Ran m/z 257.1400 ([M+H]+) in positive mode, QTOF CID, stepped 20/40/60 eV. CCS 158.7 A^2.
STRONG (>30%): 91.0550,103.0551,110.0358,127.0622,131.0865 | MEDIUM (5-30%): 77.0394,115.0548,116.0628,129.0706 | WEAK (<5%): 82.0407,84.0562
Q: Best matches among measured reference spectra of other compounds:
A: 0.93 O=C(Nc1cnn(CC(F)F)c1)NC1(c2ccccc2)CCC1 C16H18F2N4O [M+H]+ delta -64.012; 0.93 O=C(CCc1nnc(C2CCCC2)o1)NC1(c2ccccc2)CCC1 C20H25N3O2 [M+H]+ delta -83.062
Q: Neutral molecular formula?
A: C14H16N4O
Q: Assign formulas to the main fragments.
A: 131.0865 C10H11+, 129.0706 C10H9+, 127.0622 C4H7N4O+, 116.0628 C9H8+, 110.0358 C4H4N3O+, 103.0551 C8H7+, 91.0550 C7H7+, 77.0394 C6H5+
Q: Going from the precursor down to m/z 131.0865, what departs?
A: C4H6N4O
Q: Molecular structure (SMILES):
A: O=C(Nc1cn[nH]c1)NC1(c2ccccc2)CCC1
